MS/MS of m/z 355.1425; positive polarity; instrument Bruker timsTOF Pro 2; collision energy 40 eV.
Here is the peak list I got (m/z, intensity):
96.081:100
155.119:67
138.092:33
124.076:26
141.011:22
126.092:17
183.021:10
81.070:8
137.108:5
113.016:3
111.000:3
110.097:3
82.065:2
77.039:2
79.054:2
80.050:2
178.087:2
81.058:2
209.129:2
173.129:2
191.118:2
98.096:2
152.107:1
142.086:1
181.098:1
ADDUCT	[M+H]+
FORMULA	C17H23ClN2O4
NAME	2-{1-[3-(4-chlorophenoxy)propanoyl]-3-hydroxypiperidin-3-yl}-N-methylacetamide
SMILES	CNC(=O)CC1(O)CCCN(C(=O)CCOc2ccc(Cl)cc2)C1
